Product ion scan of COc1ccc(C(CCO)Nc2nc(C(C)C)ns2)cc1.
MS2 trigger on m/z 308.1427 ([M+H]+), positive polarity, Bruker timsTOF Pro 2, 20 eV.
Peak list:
s (above 30% of base peak): 165.092 121.066. m (5-30%): 144.060 135.081. w (below 5%): 147.081.
Collision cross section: 171.0
